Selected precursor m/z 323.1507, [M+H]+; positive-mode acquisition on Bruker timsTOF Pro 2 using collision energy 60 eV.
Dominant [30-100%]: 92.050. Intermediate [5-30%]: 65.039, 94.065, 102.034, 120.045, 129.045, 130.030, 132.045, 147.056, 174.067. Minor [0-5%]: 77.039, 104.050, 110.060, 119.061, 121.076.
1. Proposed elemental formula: C18H18N4O2
2. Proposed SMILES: CCN(Cc1nc2ccccc2c(=O)[nH]1)C(=O)c1ccnc(C)c1
